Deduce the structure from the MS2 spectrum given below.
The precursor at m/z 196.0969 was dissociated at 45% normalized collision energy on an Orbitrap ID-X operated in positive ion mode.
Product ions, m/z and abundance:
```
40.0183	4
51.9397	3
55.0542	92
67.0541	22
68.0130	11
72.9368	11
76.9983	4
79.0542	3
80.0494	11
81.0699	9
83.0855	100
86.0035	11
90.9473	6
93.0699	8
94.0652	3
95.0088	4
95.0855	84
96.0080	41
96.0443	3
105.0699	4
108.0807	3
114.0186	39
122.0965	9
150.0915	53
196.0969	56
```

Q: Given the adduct [M+H]+, what is the neutral mass? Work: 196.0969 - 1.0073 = 195.0896 Da.
5 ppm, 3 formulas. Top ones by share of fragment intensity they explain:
C10H13NO3 +0.4 ppm, 93%
C8H15F2NS +1.5 ppm, 65%
C5H14ClN5O +4.8 ppm, 17%
m/z 150.0915 -> C9H12NO+ (from C10H13NO3); no match within C8H15F2NS.
best_formula=C10H13NO3 ppm_error=+0.4 rdbe=5
Annotated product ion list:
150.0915 C9H12NO+, loss of formic acid (or H2O + CO) (CH2O2)
122.0965 C8H12N+, loss of C2H2O3
114.0186 C4H4NO3+, loss of C6H10
96.0080 C4H2NO2+, loss of C6H12O
83.0855 C6H11+, loss of C4H3NO3
80.0494 C5H6N+, loss of C5H8O3
68.0130 C3H2NO+, loss of C7H12O2
67.0541 C5H7+, loss of C5H7NO3
55.0542 C4H7+, loss of C6H7NO3
Substructure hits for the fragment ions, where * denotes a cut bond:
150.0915 *c1coc(C2CCCCC2)n1
114.0186 *c1nc(C(=O)O)co1
96.0080 *C(=O)c1coc(*)n1
83.0855 *C1CCCCC1
Identification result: 2-Cyclohexyl-oxazole-4-carboxylic acid (C10H13NO3) with SMILES c1oc(C2CCCCC2)nc1C(=O)O.
